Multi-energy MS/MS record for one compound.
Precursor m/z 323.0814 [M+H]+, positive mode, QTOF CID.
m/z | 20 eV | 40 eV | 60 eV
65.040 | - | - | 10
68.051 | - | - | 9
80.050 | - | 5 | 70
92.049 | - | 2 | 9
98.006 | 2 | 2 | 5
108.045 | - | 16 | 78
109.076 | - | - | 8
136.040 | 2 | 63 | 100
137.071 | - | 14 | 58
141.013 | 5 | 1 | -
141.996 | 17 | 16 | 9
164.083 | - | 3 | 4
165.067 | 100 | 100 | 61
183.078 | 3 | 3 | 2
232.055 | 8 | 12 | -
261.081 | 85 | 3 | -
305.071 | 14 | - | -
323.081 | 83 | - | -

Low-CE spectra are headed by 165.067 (C8H9N2O2+); high-CE spectra are headed by 136.040 (C7H6NO2+).
Top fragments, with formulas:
305.071 C13H13N4O3S+; 261.081 C12H13N4OS+; 165.067 C8H9N2O2+; 141.996 C5H4NO2S+; 137.071 C7H9N2O+; 136.040 C7H6NO2+; 108.045 C6H6NO+
Assigned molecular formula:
C13H14N4O4S
Candidate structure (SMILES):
Cc1nn(C)c(=O)c(C(=O)NCc2nc(C(=O)O)cs2)c1C
